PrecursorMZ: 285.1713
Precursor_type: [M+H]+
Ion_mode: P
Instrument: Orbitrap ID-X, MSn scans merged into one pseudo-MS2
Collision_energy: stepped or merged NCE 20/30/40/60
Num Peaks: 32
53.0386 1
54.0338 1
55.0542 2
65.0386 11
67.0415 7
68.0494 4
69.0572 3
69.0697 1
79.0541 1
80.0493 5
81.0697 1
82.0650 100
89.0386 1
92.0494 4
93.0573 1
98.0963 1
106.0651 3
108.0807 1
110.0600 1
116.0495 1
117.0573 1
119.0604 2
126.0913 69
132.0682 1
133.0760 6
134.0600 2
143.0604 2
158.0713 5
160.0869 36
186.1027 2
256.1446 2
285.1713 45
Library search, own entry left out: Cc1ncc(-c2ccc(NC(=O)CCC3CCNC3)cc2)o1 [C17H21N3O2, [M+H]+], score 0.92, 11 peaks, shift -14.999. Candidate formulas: C16H20N4O (+1.1 ppm), C12H25FO6 (+1.8 ppm), C8H24N6O3S (+3.4 ppm), C14H25N2O2P (-4.7 ppm); 7 CHNOPSFCl formulas within 5 ppm. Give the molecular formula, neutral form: C16H20N4O. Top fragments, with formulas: 160.0869 C9H10N3+; 126.0913 C7H12NO+; 82.0650 C5H8N+. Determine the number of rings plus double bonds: 9. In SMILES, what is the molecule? O=C(CCC1CCNC1)Nc1ccc(-n2cccn2)cc1.
